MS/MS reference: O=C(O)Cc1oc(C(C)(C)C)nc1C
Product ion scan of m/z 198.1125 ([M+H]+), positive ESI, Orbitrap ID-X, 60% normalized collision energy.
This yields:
54.0336:265 "C3H4N+"
55.0176:279
57.0696:521 "C4H9+"
68.0491:822 "C4H6N+"
69.0570:122 "C4H7N+"
96.0441:455 "C5H6NO+"
97.0519:999 "C5H7NO+"
138.0911:746 "C8H12NO+"
142.0496:653 "C6H8NO3+"
168.0654:516 "C8H10NO3+"
182.0811:427 "C9H12NO3+"
183.0889:129 "C9H13NO3+"
